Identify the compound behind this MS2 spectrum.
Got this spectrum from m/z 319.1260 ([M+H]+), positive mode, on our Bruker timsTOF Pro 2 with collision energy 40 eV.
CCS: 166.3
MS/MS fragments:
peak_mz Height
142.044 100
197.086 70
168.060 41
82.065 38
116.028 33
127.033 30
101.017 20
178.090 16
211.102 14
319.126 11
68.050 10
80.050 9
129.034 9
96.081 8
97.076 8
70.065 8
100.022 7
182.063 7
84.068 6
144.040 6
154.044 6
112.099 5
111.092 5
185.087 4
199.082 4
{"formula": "C12H22N4O2S2", "name": "1-(3-methyl-1,2,4-thiadiazol-5-yl)-4-[2-(propane-1-sulfonyl)ethyl]piperazine", "smiles": "CCCS(=O)(=O)CCN1CCN(c2nc(C)ns2)CC1"}
